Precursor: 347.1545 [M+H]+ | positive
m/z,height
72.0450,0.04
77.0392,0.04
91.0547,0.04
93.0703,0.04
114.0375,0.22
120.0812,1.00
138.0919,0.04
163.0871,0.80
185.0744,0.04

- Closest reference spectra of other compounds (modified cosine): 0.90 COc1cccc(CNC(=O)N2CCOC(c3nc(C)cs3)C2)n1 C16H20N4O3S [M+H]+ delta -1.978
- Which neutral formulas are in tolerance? C11H28Cl2N6S (-0.3 ppm), C17H22N4O2S (+2.5 ppm), C19H20F2N2O2 (-6.0 ppm), C10H19FN10OS (+7.0 ppm), C14H24Cl2N6 (+9.5 ppm); 69 CHNOPSFCl formulas within 10 ppm
- Candidate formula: C17H22N4O2S
- Peak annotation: 185.0744 C8H13N2OS+; 163.0871 C9H11N2O+; 120.0812 C8H10N+; 114.0375 C5H8NS+; 91.0547 C7H7+; 77.0392 C6H5+; 72.0450 C3H6NO+
- Assigned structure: CCc1ccnc(CNC(=O)N2CCOC(c3nc(C)cs3)C2)c1
- Instrument: Bruker timsTOF Pro 2
- Energy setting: 40 eV
- Collision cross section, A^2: 179.9
